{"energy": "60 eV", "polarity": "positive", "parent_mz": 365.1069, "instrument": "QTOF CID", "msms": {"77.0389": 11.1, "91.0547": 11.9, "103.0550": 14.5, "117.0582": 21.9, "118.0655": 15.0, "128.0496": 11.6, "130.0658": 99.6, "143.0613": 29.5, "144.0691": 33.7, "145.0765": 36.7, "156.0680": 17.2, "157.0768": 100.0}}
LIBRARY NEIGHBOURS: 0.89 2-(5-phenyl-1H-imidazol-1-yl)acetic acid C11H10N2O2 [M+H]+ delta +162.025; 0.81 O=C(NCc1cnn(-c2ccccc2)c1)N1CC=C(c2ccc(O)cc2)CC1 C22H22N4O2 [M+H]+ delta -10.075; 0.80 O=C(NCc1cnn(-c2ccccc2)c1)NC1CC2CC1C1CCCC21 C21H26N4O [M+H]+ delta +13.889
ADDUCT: [M+H]+
NEUTRAL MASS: 364.0994
FORMULA: C19H16N4O2S
DIAGNOSTIC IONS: 77.0389 = phenyl
SMILES: c1(-n2cc(S(=O)(=O)Nc3ccc(-c4ccc[nH]4)cc3)cn2)ccccc1
